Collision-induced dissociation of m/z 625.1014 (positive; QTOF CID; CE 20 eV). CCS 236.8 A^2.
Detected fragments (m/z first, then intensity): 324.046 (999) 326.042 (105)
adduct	[2M+Na]+
neutral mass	301.0555
formula	C11H15N3O3S2
